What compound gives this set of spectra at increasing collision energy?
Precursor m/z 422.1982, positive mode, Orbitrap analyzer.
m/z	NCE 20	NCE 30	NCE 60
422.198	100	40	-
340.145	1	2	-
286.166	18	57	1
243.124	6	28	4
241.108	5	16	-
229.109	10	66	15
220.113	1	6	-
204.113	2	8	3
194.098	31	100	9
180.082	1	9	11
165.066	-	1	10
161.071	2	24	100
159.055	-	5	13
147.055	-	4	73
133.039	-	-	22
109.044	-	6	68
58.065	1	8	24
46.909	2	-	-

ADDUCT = [M+H]+
FRAGMENTS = 286.166 C15H20N5O+; 243.124 C13H15N4O+; 241.108 C13H13N4O+; 229.109 C12H13N4O+; 194.098 C11H13FNO+; 180.082 C10H11FNO+; 109.044 C7H6F+; 58.065 C3H8N+
FORMULA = C23H24FN5O2
NAME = 1-{4-[3-(3-CYCLOPROPYL-1,2,4-OXADIAZOL-5-YL)PYRIDIN-2-YL]-1,4-DIAZEPAN-1-YL}-2-(4-FLUOROPHENYL)ETHAN-1-ONE
SMILES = C1CC1c1noc(-c2cccnc2N2CCCN(C(=O)Cc3ccc(F)cc3)CC2)n1
